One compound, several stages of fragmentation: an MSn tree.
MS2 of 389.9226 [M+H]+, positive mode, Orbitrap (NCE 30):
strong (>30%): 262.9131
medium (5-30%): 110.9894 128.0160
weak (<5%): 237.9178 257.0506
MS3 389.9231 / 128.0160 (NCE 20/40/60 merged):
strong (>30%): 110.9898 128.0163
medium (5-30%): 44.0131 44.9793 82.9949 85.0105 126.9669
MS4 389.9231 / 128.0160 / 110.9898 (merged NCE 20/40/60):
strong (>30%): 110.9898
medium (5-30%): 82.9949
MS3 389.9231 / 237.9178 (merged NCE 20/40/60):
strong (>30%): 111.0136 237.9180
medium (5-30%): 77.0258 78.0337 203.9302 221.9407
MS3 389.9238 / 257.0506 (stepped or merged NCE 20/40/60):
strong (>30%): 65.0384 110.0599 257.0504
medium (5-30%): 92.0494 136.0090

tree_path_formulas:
C11H9IN3OS2+, minus C6H3IN2S gives C5H6NOS+, minus H3N gives C5H3OS+
Question: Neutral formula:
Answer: C11H8IN3OS2
Question: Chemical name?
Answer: N-[(5-iodopyridin-2-yl)carbamothioyl]thiophene-2-carboxamide
Question: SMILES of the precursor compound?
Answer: O=C(NC(=S)Nc1ccc(I)cn1)c1cccs1
